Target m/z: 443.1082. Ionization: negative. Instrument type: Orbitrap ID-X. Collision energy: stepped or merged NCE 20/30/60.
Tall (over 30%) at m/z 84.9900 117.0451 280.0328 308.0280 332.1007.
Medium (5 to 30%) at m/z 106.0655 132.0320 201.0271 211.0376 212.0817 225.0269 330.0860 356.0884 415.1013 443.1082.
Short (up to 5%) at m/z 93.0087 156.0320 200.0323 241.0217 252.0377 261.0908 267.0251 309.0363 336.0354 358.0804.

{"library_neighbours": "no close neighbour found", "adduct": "[M-H]-", "formula": "C20H15F3N6O3", "fragments": "336.0354 C13H5F3N5O3-, 132.0320 C5H2N5-, 84.9900 CF3O-", "smiles": "CN(C(=O)Cn1cnc2c(nnn2-c2ccc(OC(F)(F)F)cc2)c1=O)c1ccccc1"}
